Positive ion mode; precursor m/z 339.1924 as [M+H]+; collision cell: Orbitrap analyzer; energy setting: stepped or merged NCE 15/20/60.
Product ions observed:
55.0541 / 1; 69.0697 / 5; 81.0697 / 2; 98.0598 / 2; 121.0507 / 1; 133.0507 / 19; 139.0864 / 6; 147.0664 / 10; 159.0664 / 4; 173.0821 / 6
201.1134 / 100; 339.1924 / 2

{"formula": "C18H22N6O", "smiles": "Cc1nc(C)c(C)c(OCC2CCN(c3nccc(C#N)n3)CC2)n1"}
